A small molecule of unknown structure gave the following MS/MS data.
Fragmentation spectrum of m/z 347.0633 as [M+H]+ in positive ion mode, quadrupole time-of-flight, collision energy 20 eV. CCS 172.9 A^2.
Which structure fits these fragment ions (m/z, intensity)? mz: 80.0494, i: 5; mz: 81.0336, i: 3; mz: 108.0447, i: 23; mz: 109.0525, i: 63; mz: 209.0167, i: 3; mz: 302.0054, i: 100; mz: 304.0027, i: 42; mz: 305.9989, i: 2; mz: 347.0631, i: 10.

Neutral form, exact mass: 346.0554
Precursor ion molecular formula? C14H17ClFN2O3S+
Which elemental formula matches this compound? C14H16ClFN2O3S
Compound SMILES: c1cc(S(=O)(=O)NCC(c2ccco2)N(C)C)c(F)cc1Cl
